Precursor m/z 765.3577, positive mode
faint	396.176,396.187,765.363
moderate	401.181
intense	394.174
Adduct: [2M+Na]+
Formula: C20H25N3O4
Fragments: 394.174 C20H25N3NaO4+
Instrument: Bruker timsTOF Pro 2
Collision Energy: 20 eV
Ccs: 264.9
